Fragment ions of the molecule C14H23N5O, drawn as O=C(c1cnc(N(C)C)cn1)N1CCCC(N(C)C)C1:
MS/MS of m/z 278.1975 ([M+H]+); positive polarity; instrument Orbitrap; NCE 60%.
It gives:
95.0600 100 C5H7N2+
140.0815 30
150.0658 21 C7H8N3O+
80.0366 8 C4H4N2+
42.0337 2 C2H4N+
233.1397 2 C12H17N4O+
